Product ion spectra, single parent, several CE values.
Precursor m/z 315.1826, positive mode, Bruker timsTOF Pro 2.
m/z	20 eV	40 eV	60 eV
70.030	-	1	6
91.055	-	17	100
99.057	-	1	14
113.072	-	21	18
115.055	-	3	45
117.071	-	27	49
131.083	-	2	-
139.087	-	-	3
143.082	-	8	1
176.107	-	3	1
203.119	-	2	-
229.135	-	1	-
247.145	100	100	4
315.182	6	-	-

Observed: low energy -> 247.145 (C14H19N2O2+) base peak; high energy -> 91.055 (C7H7+) base peak.
Fragmented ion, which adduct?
[M+H]+
Which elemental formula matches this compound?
C17H22N4O2
Top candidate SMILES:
O=C(NCCn1ccnc1)N1CCOC(Cc2ccccc2)C1
